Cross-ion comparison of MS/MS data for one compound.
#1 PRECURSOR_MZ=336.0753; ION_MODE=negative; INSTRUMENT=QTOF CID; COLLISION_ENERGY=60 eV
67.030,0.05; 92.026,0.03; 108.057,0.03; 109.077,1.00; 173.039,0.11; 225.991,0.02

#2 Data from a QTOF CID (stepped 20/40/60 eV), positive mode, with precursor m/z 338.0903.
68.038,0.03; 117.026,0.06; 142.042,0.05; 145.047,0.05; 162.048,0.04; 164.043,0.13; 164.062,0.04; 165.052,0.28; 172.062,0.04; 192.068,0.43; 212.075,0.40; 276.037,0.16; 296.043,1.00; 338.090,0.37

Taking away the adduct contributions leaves 337.0826 from 336.0753 as [M-H]-, 337.0830 from 338.0903 as [M+H]+.
What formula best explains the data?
C11H14F3N5O2S
Interpreted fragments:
from the [M+H]+ precursor, 296.043 C8H9F3N5O2S+, 276.037 C8H8F2N5O2S+, 164.043 C5H5F3N3+, 117.026 C4H3F2N2+, 68.038 C3H4N2+
Structure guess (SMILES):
CC(C)n1cc(S(=O)(=O)Nc2cn(C)nc2C(F)(F)F)cn1
